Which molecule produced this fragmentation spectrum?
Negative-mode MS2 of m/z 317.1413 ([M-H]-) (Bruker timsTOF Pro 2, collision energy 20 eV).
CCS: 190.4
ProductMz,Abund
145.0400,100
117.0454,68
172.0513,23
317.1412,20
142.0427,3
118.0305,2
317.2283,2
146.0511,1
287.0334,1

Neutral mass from [M-H]-: 317.1413 + 1.0073 = 318.1486 Da.
40 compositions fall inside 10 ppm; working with C19H18N4O (+1.6 ppm; RDBE 13).
Fragment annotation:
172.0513 C9H6N3O-, loss of C10H11N
145.0400 C8H5N2O-, loss of C11H12N2
117.0454 C7H5N2-, loss of C12H12N2O
For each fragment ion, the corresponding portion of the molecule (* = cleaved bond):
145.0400 *c1ccc(-c2noc(*)n2)cc1
117.0454 *Nc1ccc(C#N)cc1
Final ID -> CC(C)c1ccc(-c2noc(CNc3ccc(C#N)cc3)n2)cc1 | C19H18N4O
